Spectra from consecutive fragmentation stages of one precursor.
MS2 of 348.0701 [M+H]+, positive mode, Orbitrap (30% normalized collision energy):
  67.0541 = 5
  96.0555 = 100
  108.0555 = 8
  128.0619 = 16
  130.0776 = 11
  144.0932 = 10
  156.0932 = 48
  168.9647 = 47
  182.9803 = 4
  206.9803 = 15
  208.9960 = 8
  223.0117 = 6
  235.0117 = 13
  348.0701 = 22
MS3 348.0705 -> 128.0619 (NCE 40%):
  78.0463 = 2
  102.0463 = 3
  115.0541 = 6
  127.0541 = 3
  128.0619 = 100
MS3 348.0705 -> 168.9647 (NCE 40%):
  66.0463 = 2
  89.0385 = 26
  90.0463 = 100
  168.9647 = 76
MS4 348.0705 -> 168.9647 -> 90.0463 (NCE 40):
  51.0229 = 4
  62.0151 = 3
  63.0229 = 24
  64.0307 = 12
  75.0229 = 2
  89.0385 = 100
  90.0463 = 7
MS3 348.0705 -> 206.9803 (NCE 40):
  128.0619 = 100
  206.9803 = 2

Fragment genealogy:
C16H19BrN3O+ -(C9H13N3O)-> C7H6Br+
C16H19BrN3O+ -(C6H11N3O)-> C10H8Br+
1. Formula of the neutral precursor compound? C16H18BrN3O
2. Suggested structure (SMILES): Brc1cccc(C2(CNc3ncccn3)CCOCC2)c1
